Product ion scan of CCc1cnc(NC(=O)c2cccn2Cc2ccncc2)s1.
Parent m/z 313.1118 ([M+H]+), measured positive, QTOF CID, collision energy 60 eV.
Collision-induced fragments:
| m/z | intensidad | asignación |
| --- | --- | --- |
| 184.0637 | 74 | C11H8N2O+ |
| 168.0692 | 14 | C11H8N2+ |
| 157.0766 | 29 | C10H9N2+ |
| 156.0690 | 68 | C10H8N2+ |
| 155.0608 | 22 | C10H7N2+ |
| 130.0661 | 70 |  |
| 129.0556 | 20 |  |
| 92.0507 | 100 | C6H6N+ |
Ion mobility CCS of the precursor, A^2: 176.8
